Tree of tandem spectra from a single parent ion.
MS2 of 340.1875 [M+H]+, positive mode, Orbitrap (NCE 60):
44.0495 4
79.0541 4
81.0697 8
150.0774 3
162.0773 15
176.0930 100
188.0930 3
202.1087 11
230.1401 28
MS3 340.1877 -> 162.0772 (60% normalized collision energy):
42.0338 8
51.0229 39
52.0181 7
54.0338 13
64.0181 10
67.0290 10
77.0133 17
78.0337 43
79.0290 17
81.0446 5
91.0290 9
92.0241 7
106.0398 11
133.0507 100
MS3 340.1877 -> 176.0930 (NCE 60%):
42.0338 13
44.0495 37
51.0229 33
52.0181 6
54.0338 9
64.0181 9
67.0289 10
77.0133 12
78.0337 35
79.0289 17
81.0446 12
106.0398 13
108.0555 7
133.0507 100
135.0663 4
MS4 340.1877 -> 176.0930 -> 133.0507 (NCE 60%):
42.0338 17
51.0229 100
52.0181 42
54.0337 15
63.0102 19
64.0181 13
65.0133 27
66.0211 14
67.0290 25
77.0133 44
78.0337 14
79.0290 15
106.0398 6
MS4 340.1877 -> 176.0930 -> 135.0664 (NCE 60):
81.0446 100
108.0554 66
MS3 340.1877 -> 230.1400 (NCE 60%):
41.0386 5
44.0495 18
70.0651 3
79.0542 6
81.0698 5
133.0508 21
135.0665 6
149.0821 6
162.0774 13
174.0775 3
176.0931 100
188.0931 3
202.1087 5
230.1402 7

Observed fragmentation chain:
C17H22N7O+ -(C10H14N2O)-> C7H8N5+
C17H22N7O+ -(C9H12N2O)-> C8H10N5+ -(C2H5N)-> C6H5N4+
C17H22N7O+ -(C9H12N2O)-> C8H10N5+ -(C2H3N)-> C6H7N4+
C17H22N7O+ -(C5H6N2O)-> C12H16N5+
Formula	C17H21N7O
Smiles	Cc1cnc(OCC2CCCN(c3ncnc4c3cnn4C)C2)nc1
